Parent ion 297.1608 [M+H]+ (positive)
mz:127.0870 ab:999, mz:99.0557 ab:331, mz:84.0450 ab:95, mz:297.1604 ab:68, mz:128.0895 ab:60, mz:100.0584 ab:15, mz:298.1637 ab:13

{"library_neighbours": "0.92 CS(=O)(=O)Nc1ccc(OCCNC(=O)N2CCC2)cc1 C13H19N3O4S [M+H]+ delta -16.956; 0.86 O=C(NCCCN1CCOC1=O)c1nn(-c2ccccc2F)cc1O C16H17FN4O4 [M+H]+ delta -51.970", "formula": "C18H20N2O2", "fragments": "127.0870 C6H11N2O+; 99.0557 C4H7N2O+; 84.0450 C4H6NO+", "smiles": "O=C(NCCOc1ccccc1-c1ccccc1)N1CCC1", "instrument": "Bruker timsTOF Pro 2", "collision_energy": "stepped 20/40/60 eV", "ccs": "167.7"}
